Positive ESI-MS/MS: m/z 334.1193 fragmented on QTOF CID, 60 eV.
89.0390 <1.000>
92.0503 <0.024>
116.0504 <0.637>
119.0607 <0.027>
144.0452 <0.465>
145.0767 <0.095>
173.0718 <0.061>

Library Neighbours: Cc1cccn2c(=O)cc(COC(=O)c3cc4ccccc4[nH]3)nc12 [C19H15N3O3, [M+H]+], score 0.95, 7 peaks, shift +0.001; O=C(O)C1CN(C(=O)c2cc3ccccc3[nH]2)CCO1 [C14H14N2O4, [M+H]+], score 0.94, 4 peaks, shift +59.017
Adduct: [M+H]+
Neutral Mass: 333.1113
Candidate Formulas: C14H18F3N3OS (-0.7 ppm), C19H15N3O3 (+2.0 ppm), C9H16FN9O2S (-3.4 ppm), C13H16N7O2P (+5.1 ppm); 68 CHNOPSFCl formulas within 10 ppm
Formula: C19H15N3O3
Rdbe: 14
Smiles: Cc1cccc2nc(COC(=O)c3cc4ccccc4[nH]3)cc(=O)n12
